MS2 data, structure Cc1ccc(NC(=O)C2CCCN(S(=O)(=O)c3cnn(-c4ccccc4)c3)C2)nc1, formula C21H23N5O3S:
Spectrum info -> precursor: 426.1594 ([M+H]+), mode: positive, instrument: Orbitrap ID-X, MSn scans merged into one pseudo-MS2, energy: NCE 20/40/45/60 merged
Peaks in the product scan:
# m/z (Th),Int.,annotation
51.023,23,C4H3+
63.023,11,C5H3+
65.039,53,C5H5+
77.039,29,C6H5+
89.039,38,
92.049,16,C6H6N+
95.049,33,C6H7O+
104.049,74,
105.045,5,C6H5N2+
109.076,100,C6H9N2+
110.060,38,C6H8NO+
115.054,88,
143.060,19,C9H7N2+
159.055,5,C9H7N2O+
200.118,6,C12H14N3+
207.022,83,C9H7N2O2S+
236.049,9,C10H10N3O2S+
238.134,7,
290.096,9,C14H16N3O2S+
426.159,33,C21H24N5O3S+
